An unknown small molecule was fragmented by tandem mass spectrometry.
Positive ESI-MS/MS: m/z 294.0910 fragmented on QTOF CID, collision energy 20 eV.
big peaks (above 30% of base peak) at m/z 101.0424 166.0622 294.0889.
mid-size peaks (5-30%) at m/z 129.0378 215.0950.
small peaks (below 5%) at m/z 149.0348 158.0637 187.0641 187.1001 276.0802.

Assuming [M+H]+, what neutral mass results? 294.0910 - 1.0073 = 293.0837 Da.
Only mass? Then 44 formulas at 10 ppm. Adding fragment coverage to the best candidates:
C13H15N3O3S +1.1 ppm, 100%
C10H16FN3O4S -2.8 ppm, 96%
C8H16ClN7OS +4.0 ppm, 99%
Fragment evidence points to C13H15N3O3S; deviation +1.1 ppm, 8 rings plus double bonds.
Taking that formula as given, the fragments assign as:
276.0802 C13H14N3O2S+, loss of water (H2O)
166.0622 C7H8N3O2+, loss of C6H8OS
129.0378 C6H9OS+, loss of C7H7N3O2
101.0424 C5H9S+, loss of C8H7N3O3
All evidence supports C13H15N3O3S with the connectivity O=C(NCc1noc(-c2ccco2)n1)C1CCCSC1.
